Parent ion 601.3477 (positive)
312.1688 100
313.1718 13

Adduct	[2M+Na]+
Formula	C16H23N3O2
Precursor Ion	C32H46N6NaO4+
Fragments	312.1688 C16H23N3NaO2+
Rdbe	7
Instrument	Bruker timsTOF Pro 2
Collision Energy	20 eV
Ccs	262.2
